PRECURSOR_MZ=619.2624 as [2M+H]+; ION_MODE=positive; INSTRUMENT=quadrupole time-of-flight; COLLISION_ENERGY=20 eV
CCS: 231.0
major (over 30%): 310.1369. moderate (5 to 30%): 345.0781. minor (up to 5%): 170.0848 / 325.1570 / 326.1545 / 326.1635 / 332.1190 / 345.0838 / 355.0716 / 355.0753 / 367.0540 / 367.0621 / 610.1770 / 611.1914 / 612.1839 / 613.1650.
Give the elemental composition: C15H17F2N3O2
